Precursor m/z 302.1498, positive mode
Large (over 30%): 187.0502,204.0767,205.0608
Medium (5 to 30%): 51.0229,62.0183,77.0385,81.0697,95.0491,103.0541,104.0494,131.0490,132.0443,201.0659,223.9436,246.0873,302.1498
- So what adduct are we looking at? [M+H]+
- Formula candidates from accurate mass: C16H19N3O3 (-0.4 ppm), C12H23F3NO2P (+2.2 ppm), C9H25ClN5O2P (-3.0 ppm), C11H22F3N3OS (-3.5 ppm); 15 CHNOPSFCl formulas within 5 ppm
- Anyone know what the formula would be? C16H19N3O3
- Tentative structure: c1c(-c2ccccc2O)n[nH]c1C(=O)NC1COC(C)(C)C1
- Instrument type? Orbitrap ID-X, MSn scans merged into one pseudo-MS2
- CE: merged NCE 20/30/40/60
